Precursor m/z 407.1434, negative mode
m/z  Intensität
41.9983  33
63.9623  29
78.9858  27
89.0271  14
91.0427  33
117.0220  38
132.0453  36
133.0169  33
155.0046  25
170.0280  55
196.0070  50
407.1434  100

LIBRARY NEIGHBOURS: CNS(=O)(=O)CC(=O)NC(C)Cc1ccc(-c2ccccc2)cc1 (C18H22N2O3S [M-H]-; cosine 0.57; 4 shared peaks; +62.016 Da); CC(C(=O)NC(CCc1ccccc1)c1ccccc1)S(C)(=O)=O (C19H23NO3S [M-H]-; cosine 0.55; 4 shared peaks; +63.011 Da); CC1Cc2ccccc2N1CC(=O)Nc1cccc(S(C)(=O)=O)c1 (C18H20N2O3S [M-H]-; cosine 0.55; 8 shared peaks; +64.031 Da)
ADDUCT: [M-H]-
FORMULA: C23H24N2O3S
SMILES: CS(=O)(=O)c1cccc(NC(=O)N2CCC(c3cccc4ccccc34)CC2)c1
INSTRUMENT: Orbitrap ID-X, MSn scans merged into one pseudo-MS2
COLLISION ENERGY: stepped or merged NCE 20/40/45/60
